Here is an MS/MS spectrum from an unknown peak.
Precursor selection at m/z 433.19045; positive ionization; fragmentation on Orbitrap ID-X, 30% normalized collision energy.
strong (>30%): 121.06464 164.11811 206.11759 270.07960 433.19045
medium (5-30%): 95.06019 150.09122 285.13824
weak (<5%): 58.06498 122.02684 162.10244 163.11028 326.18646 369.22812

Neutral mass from [M+H]+: 433.19045 - 1.0073 = 432.1832 Da.
Accurate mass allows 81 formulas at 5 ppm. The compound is C21H28N4O4S (+0.1 ppm, 10 rings plus double bonds).
Sub-formulas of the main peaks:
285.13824 C12H21N4O2S+, loss of C9H8O2
270.07960 C12H16NO4S+, loss of C9H13N3
206.11759 C12H16NO2+, loss of C9H13N3O2S
164.11811 C9H14N3+, loss of C12H15NO4S
162.10244 C9H12N3+, loss of C12H17NO4S
150.09122 C9H12NO+, loss of C12H17N3O3S
122.02684 C3H8NO2S+, loss of C18H21N3O2
121.06464 C8H9O+, loss of C13H20N4O3S; methoxybenzyl
95.06019 C5H7N2+, loss of C16H22N2O4S
This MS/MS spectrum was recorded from COc1ccc(CC(=O)NCCCS(=O)(=O)N2CCN(c3ccccn3)CC2)cc1, which has the formula C21H28N4O4S.
